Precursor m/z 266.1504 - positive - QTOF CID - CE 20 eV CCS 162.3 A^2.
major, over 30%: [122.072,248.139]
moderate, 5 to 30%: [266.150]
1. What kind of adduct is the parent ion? [M+H]+
2. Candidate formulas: C13H19N3O3 (+1.8 ppm), C11H24NO4P (-4.4 ppm), C12H24ClNO3 (-5.1 ppm), C13H19F4N (-8.4 ppm), C13H22ClF2N (+8.4 ppm); 10 CHNOPSFCl formulas within 10 ppm
3. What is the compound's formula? C13H19N3O3
4. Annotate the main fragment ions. 248.139 C13H18N3O2+, 122.072 C6H8N3+
5. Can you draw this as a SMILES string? Cc1cnc(NCC(C(=O)O)C2CCOCC2)nc1
